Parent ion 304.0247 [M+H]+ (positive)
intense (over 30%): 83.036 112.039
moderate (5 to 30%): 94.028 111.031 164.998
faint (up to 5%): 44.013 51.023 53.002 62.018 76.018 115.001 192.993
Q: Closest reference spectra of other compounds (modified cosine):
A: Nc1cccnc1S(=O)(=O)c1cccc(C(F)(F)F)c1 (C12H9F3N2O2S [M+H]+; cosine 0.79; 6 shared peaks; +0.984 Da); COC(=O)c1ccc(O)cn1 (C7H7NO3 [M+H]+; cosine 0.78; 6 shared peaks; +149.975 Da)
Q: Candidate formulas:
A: C8H7F2N7S2 (+0.6 ppm), C12H8F3NO3S (-0.9 ppm), C8H14ClNO7S (-1.7 ppm), C13HF4N5 (+2.0 ppm), C8H15FNO4PS2 (+3.3 ppm); 28 CHNOPSFCl formulas within 5 ppm
Q: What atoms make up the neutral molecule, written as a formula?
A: C12H8F3NO3S
Q: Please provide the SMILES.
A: O=S(=O)(c1cccc(C(F)(F)F)c1)c1ccc(O)cn1
Q: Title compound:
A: 6-{[3-(trifluoromethyl)phenyl]sulfonyl}-3-pyridinol
Q: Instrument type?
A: Orbitrap ID-X
Q: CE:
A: 60% (normalized)
